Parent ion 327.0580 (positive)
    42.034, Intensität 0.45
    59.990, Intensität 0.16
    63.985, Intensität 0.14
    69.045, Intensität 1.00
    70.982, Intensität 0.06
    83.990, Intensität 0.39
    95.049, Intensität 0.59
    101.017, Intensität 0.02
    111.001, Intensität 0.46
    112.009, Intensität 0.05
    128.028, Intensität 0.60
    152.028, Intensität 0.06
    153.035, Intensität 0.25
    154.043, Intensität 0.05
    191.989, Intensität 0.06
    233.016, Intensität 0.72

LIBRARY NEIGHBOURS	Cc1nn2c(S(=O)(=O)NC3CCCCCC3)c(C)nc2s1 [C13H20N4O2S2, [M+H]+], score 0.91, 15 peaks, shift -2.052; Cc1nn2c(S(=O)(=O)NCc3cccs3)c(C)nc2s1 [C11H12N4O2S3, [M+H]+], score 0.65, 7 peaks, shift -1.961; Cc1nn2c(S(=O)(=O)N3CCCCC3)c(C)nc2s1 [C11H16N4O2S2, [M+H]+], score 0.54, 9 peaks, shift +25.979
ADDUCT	[M+H]+
NEUTRAL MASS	326.0507
CANDIDATE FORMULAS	C12H14N4O3S2 (0.0 ppm), C13H7FN8S (+2.7 ppm), C7H15ClF3N4O3P (-4.6 ppm), C14H15ClN2O3S (+4.7 ppm); 50 CHNOPSFCl formulas within 5 ppm
FORMULA	C12H14N4O3S2
PRECURSOR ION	C12H15N4O3S2+
FRAGMENTS	233.016 C6H9N4O2S2+; 154.043 C6H8N3S+; 153.035 C6H7N3S+; 152.028 C6H6N3S+; 95.049 C6H7O+; 63.985 H2NOS+
GROUPS	sulfonamide; furan; imidazole
SMILES	Cc1ccc(CNS(=O)(=O)c2c(C)nc3sc(C)nn23)o1
NAME	2,6-DIMETHYL-N-[(5-METHYLFURAN-2-YL)METHYL]IMIDAZO[2,1-B][1,3,4]THIADIAZOLE-5-SULFONAMIDE
INSTRUMENT	Orbitrap ID-X
COLLISION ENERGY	60% (normalized)
